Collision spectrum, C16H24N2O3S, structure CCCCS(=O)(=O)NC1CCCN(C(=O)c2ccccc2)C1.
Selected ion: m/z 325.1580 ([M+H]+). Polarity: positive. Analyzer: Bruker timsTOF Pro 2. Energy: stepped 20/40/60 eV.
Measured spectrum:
+++ [above 30% of base peak]: [105.034 [C7H5O+], 325.158 [C16H25N2O3S+]]
++ [5-30%]: [77.039 [C6H5+], 188.108 [C12H14NO+]]
CCS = 175.5
